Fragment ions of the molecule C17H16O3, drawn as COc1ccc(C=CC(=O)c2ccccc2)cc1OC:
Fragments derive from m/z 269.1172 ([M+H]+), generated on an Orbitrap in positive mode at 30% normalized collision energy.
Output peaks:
91.054 13 C7H7+, 105.033 100 C7H5O+, 131.049 32 C9H7O+, 139.075 3 C8H11O2+, 163.075 5 C10H11O2+, 191.070 46 C11H11O3+, 251.107 5 C17H15O2+, 269.118 42 C17H17O3+
